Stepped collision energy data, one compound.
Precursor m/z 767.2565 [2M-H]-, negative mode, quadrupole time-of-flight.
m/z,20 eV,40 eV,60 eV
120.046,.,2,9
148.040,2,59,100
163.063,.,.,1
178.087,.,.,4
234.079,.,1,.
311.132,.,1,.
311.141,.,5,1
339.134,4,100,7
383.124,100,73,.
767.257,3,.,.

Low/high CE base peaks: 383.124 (C20H19N2O6-) / 148.040 (C8H6NO2-).
Formula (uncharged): C20H20N2O6
2D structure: COc1ccc(CNC(=O)CCN2C(=O)COc3ccccc32)cc1C(=O)O
